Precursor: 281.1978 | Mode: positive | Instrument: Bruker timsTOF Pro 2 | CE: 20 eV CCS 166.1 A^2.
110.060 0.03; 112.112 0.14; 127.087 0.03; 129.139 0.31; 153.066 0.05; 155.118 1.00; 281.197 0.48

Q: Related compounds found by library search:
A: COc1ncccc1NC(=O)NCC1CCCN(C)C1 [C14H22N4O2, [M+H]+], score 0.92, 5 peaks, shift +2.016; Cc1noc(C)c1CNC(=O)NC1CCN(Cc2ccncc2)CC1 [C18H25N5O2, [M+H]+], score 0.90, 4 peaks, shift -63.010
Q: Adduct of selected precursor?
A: [M+H]+
Q: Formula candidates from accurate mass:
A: C14H24N4O2 (+2.1 ppm), C13H29ClN2O2 (-4.4 ppm), C9H25ClN8 (+5.2 ppm); 7 CHNOPSFCl formulas within 10 ppm
Q: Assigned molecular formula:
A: C14H24N4O2
Q: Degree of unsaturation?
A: 5
Q: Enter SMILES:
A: CCN1CCCC1CNC(=O)NCc1nc(C)c(C)o1
